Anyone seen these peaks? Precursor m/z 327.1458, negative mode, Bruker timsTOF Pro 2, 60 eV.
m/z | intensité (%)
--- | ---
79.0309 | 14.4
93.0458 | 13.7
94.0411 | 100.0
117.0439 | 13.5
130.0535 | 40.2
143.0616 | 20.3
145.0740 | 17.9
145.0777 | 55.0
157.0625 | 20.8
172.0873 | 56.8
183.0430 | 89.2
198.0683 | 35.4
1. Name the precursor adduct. [M-H]-
2. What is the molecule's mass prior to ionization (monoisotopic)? 328.1535
3. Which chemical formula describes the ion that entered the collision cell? C17H19N4O3-
4. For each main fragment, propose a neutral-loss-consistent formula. 198.0683 C11H8N3O-; 172.0873 C10H10N3-; 143.0616 C9H7N2-; 79.0309 C4H3N2-
5. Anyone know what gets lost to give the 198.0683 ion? C6H11NO2
6. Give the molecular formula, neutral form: C17H20N4O3
7. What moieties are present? carboxylic acid; amide
8. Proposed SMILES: Cc1cc(C(=O)NC(CC2CC2)C(=O)O)c(C)n1-c1cnccn1
